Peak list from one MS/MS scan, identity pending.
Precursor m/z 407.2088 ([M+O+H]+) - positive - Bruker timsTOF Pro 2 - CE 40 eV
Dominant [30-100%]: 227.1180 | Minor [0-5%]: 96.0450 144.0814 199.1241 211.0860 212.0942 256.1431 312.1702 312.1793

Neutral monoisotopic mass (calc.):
390.2056
Looking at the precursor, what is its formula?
C23H27N4O3+
Assign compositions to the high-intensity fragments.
227.1180 C14H15N2O+
Fragment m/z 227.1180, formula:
C14H15N2O+
Which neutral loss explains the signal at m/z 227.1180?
C9H12N2O2
MolecularFormula:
C23H26N4O2
Index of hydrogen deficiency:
13
Groups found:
amide; benzene ring; pyridine; pyrrolidine; pyrazole
Any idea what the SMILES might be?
C(C)(C)c1c(C(=O)N2CCC(Oc3cccnc3)C2)cnn1-c1ccc(C)cc1
Name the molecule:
3-({1-[1-(4-methylphenyl)-5-(propan-2-yl)-1H-pyrazole-4-carbonyl]pyrrolidin-3-yl}oxy)pyridine
